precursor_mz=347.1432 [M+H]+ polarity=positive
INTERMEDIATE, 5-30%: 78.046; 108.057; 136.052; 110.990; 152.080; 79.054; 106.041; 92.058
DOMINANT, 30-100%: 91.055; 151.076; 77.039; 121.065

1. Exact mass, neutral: 346.1351
2. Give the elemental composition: C18H22N2O3S
3. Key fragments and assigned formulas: 151.076 C9H11O2+, 91.055 C7H7+, 77.039 C6H5+
4. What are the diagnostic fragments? 91.055 = benzyl/tropylium; 77.039 = phenyl
5. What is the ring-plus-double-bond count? 9
6. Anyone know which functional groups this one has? amide; methoxy; tertiary amine; benzene ring; pyrrolidine; thiophene
7. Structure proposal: COc1cc(CN2CCC(NC(=O)c3cccs3)C2)cc(OC)c1
8. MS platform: Bruker timsTOF Pro 2
9. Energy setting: 60 eV
10. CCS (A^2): 184.9
